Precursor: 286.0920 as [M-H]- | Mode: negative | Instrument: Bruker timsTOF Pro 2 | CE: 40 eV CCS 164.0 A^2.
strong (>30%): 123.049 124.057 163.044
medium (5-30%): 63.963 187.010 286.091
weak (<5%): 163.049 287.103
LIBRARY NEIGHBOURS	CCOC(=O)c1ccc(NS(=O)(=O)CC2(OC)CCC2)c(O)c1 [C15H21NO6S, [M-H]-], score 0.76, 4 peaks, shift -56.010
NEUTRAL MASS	287.0991
FORMULA	C13H18FNO3S
FRAGMENTS	163.044 C6H11O3S-; 124.057 C7H7FN-; 123.049 C4H11O2S-
SMILES	Cc1cc(F)ccc1NS(=O)(=O)CC1CCCCO1
